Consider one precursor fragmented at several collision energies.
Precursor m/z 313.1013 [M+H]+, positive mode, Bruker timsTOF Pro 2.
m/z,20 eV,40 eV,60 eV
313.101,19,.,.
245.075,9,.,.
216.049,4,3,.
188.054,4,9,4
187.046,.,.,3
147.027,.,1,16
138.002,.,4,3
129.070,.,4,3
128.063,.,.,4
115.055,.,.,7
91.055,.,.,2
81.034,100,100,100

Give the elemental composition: C17H16N2O2S. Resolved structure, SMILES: O=C(Cc1nc(Cc2ccccc2)cs1)NCc1ccco1.
